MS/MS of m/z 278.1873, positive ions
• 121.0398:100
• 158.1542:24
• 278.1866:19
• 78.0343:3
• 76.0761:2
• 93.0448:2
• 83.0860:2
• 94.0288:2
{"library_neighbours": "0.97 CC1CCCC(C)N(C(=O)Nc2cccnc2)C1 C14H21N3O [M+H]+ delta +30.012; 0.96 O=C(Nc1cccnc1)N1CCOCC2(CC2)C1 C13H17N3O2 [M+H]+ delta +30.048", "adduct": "[M+H]+", "candidate_formulas": "C12H24FN3O3 (-0.5 ppm), C13H28NO3P (-2.4 ppm), C15H23N3O2 (+3.6 ppm), C10H24ClN7 (+6.7 ppm); 9 CHNOPSFCl formulas within 10 ppm", "formula": "C15H23N3O2", "fragments": "158.1542 C9H20NO+; 121.0398 C6H5N2O+; 78.0343 C5H4N+", "smiles": "C(CN(C(=O)Nc1cccnc1)C1CCCC1C)OC", "instrument": "Bruker timsTOF Pro 2", "collision_energy": "stepped 20/40/60 eV"}
